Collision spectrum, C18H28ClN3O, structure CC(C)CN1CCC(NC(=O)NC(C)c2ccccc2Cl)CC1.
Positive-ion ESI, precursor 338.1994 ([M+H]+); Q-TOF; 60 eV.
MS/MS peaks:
<peaks>
77.0398:28
82.0662:5
84.0819:55
86.0983:4
98.0975:20
103.0553:100
110.0976:25
125.1210:13
127.0874:4
139.0316:50
140.1442:47
183.1496:6
</peaks>
Ion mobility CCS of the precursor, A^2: 181.3
